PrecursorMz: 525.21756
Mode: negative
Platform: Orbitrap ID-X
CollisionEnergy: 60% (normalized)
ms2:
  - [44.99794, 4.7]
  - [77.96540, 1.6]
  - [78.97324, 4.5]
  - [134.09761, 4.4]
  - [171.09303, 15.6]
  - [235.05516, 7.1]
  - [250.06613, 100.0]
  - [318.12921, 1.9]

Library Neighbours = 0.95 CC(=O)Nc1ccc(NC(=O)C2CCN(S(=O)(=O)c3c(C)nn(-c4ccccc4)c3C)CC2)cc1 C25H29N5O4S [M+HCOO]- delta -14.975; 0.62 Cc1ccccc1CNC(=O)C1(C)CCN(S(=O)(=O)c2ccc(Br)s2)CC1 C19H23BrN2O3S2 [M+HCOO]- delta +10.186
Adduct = [M+HCOO]-
Neutral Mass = 480.2195
Formula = C26H32N4O3S
Smiles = Cc1cc(C)c(NC(=O)C2CCN(S(=O)(=O)c3c(C)nn(-c4ccccc4)c3C)CC2)c(C)c1
Name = 1-[(3,5-DIMETHYL-1-PHENYL-1H-PYRAZOL-4-YL)SULFONYL]-N-(2,4,6-TRIMETHYLPHENYL)PIPERIDINE-4-CARBOXAMIDE
